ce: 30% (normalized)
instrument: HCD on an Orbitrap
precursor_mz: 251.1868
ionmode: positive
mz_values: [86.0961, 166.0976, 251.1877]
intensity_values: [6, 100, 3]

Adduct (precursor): [M+H]+. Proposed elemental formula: C13H22N4O. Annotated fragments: 166.0976 C8H12N3O+; 86.0961 C5H12N+. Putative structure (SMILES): CCN(C(=O)Nc1c(C)nn(CC)c1C)C1CC1.
